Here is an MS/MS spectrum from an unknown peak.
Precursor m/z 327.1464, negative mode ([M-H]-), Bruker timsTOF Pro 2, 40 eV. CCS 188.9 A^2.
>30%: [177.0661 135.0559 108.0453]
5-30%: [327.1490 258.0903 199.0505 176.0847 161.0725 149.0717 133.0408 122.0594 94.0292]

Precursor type [M-H]-; M(neutral) = 327.1464 + 1.0073 = 328.1537 Da.
At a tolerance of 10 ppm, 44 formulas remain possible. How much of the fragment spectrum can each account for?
C17H20N4O3 +0.4 ppm, 98%
C10H20N10OS -1.7 ppm, 100%
C12H21ClN8O +3.0 ppm, 98%
C14H21FN4O4 -3.1 ppm, 97%
C10H17FN10O2 +5.1 ppm, 98%
Fragment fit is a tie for C17H20N4O3 and C10H20N10OS. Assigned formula C17H20N4O3 (+0.4 ppm, RDBE 10).
Diagnostic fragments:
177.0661 C9H9N2O2-, loss of C8H10N2O
161.0725 C9H9N2O-, loss of C8H10N2O2
149.0717 C8H9N2O-, loss of C9H10N2O2
135.0559 C7H7N2O-, loss of C10H12N2O2
108.0453 C6H6NO-, loss of C11H13N3O2
Identified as 4-[4-(4-methoxypyridin-2-yl)piperazine-1-carbonyl]-6-methylpyridin-2-ol (C17H20N4O3); SMILES: N1(c2cc(OC)ccn2)CCN(C(=O)c2cc(C)nc(O)c2)CC1
